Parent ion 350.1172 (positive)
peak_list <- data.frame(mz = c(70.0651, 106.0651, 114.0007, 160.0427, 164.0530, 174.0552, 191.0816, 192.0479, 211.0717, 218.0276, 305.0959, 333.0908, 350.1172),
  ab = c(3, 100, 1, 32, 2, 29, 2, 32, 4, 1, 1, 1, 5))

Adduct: [M+H]+
Neutral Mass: 349.1096
Formula: C16H19N3O4S
Fragments: 211.0717 C9H11N2O4+; 192.0479 C10H10NOS+; 174.0552 C10H8NO2+; 160.0427 C6H10NO2S+; 106.0651 C7H8N+
Class: Beta lactams
Smiles: CC1(C)SC2C(NC(=O)C(N)c3ccccc3)C(=O)N2C1C(=O)O
Name: Ampicillin
Instrument: Orbitrap ID-X
Collision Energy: NCE 15
